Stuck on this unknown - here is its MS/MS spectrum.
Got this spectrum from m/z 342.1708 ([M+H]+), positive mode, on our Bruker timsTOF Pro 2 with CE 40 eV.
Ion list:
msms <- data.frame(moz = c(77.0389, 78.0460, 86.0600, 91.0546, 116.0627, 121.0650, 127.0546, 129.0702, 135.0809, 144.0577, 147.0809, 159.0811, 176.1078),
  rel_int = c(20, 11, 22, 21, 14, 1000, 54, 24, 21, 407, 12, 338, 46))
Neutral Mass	341.1627
Precursor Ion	C20H24NO4+
Fragments	176.1078 C11H14NO+; 159.0811 C11H11O+; 144.0577 C10H8O+; 127.0546 C10H7+; 121.0650 C8H9O+
Formula	C20H23NO4
Rdbe	10
Groups	amide, alcohol, methoxy, benzene ring, pyrrolidine
Smiles	COc1ccc(CC(=O)N2CC(O)CC2c2cccc(OC)c2)cc1
